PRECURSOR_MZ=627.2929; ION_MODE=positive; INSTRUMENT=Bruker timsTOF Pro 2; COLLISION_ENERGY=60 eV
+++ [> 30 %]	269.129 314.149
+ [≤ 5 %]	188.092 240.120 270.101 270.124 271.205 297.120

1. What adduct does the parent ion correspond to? [2M+H]+
2. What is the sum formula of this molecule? C17H19N3O3
3. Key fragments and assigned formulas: 314.149 C17H20N3O3+, 270.124 C15H16N3O2+, 269.129 C16H17N2O2+
4. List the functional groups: amide; benzene ring; pyridine
5. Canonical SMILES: Cc1ccnc2ccc(C(=O)NC3(C(N)=O)CCOCC3)cc12
